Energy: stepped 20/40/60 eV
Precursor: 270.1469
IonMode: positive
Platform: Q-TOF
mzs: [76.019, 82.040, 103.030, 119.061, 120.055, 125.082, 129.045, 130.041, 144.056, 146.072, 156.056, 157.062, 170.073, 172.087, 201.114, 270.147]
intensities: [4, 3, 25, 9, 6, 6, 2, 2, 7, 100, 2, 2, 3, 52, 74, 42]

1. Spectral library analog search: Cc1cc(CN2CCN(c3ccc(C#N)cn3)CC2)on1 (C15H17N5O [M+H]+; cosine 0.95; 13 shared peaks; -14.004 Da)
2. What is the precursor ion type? [M+H]+
3. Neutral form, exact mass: 269.1389
4. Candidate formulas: C13H15N7 (+2.7 ppm), C9H23N3O4S (-4.8 ppm), C7H17F2N7O2 (-5.8 ppm), C12H25ClFNS (+5.9 ppm), C17H19NO2 (-7.3 ppm); 18 CHNOPSFCl formulas within 10 ppm
5. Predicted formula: C13H15N7
6. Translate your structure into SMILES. N#Cc1ccnc(N2CCN(Cc3nc[nH]n3)CC2)c1
7. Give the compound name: 2-{4-[(1H-1,2,4-triazol-3-yl)methyl]piperazin-1-yl}pyridine-4-carbonitrile
